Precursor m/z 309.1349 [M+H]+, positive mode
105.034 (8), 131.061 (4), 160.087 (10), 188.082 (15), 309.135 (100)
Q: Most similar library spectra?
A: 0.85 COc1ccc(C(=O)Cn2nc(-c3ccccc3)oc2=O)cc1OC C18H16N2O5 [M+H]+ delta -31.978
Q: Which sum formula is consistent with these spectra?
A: C17H16N4O2
Q: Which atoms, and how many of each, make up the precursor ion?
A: C17H17N4O2+
Q: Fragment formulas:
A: 188.082 C10H10N3O+, 160.087 C9H10N3+, 131.061 C8H7N2+, 105.034 C7H5O+
Q: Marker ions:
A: 105.034 = benzoyl
Q: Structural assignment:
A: NC(=O)Cn1c(CNC(=O)c2ccccc2)nc2ccccc21
Q: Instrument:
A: Orbitrap ID-X
Q: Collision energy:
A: 20% (normalized)
